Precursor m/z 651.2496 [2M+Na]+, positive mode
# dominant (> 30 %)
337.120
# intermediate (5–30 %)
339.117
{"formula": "C14H22N2O4S", "instrument": "Bruker timsTOF Pro 2", "collision_energy": "20 eV", "ccs": "239.9"}
